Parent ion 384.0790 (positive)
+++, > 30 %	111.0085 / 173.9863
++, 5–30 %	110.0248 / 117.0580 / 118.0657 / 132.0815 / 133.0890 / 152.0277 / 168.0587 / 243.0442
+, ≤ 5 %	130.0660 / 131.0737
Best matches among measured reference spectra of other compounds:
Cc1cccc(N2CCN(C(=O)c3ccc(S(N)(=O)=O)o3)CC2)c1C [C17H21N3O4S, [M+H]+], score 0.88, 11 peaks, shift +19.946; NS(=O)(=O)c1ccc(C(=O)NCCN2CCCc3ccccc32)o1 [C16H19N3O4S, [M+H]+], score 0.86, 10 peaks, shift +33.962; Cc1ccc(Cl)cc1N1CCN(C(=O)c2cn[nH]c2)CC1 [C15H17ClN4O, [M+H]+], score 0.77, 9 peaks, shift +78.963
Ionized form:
[M+H]+
Which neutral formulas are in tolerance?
C13H12F2N7O3P (+2.6 ppm), C16H18ClN3O4S (+2.8 ppm), C17H16F3N3S2 (-5.4 ppm), C12H14FN9OS2 (-7.7 ppm); 166 CHNOPSFCl formulas within 10 ppm
Which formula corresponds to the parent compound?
C16H18ClN3O4S
Determine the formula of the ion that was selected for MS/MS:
C16H19ClN3O4S+
Propose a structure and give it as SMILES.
Cc1ccc(Cl)cc1N1CCN(C(=O)c2ccc(S(N)(=O)=O)o2)CC1
Substance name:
5-[4-(5-chloro-2-methylphenyl)piperazine-1-carbonyl]furan-2-sulfonamide
Instrument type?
Bruker timsTOF Pro 2
Collision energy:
60 eV
CCS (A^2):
190.9
